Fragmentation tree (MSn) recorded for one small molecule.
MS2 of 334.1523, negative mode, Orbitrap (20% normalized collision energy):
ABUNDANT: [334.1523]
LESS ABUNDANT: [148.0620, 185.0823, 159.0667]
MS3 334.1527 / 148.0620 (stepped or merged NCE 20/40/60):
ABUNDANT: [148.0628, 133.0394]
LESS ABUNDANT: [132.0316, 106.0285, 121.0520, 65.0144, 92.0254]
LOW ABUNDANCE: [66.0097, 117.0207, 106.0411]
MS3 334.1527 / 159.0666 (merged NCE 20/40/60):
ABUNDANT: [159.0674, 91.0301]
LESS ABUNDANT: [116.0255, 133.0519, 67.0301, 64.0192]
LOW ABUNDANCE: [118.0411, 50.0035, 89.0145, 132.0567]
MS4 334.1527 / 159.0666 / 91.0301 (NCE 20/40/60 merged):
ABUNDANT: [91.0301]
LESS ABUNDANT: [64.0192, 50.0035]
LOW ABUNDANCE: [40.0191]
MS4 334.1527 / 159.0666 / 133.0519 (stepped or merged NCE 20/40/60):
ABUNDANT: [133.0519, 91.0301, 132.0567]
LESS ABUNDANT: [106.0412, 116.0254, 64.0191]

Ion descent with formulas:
C16H16N9-, minus C10H10N4 gives C6H6N5-
C16H16N9-, minus C8H9N5 gives C8H7N4-, minus C2H2 gives C6H5N4-
{"adduct": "[M-H]-", "formula": "C16H17N9", "smiles": "Cn1cnc2c(N3CCN(c4ncnc5cc[nH]c45)CC3)ncnc21"}
